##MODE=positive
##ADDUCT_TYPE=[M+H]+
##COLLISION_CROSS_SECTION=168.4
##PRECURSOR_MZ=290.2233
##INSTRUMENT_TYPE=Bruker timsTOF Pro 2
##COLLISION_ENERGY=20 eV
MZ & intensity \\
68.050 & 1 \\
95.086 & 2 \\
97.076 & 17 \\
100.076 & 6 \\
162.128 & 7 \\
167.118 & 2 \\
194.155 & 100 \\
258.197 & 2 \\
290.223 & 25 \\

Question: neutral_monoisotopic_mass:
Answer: 289.2154
Question: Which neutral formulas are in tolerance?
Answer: C14H28FN3O2 (-1.8 ppm), C17H27N3O (+2.1 ppm), C16H32ClNO (-4.2 ppm), C14H31N3OS (-9.5 ppm); 6 CHNOPSFCl formulas within 10 ppm
Question: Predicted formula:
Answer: C17H27N3O
Question: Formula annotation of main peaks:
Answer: 194.155 C12H20NO+; 162.128 C11H16N+; 97.076 C5H9N2+
Question: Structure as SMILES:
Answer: COC1CC(c2nc(C)c(C)[nH]2)N(CC2=CCCCC2)C1
Question: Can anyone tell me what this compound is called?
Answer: 2-[(2S,4R)-1-[(cyclohex-1-en-1-yl)methyl]-4-methoxypyrrolidin-2-yl]-4,5-dimethyl-1H-imidazole
